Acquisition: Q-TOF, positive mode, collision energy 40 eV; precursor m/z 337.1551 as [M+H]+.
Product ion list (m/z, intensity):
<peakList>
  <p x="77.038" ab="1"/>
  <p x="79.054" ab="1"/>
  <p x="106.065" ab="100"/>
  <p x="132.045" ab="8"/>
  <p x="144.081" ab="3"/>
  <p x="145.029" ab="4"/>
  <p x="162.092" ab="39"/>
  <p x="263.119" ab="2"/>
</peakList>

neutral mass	336.1474
precursor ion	C20H21N2O3+
fragments	162.092 C10H12NO+; 145.029 C9H5O2+; 144.081 C10H10N+; 132.045 C8H6NO+; 106.065 C7H8N+
formula	C20H20N2O3
rdbe	12
groups	amide; benzene ring; furan
smiles	CCC(=O)Nc1ccccc1CN(C)C(=O)c1cc2ccccc2o1
name	N-methyl-N-[(2-propanamidophenyl)methyl]-1-benzofuran-2-carboxamide
